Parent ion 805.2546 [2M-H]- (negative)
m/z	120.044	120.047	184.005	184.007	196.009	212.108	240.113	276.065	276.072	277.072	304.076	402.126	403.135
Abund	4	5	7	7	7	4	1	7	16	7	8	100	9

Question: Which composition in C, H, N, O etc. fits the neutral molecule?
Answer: C18H21N5O4S
Question: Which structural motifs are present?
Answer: amide, lactam, sulfonamide, benzene ring, piperazine, alkyne
Question: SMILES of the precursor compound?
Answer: C#CCCC1(CCNC(=O)c2cccc(S(=O)(=O)N3CCNC(=O)C3)c2)N=N1
Question: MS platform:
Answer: Bruker timsTOF Pro 2
Question: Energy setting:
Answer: stepped 20/40/60 eV
Question: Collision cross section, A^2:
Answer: 262.0
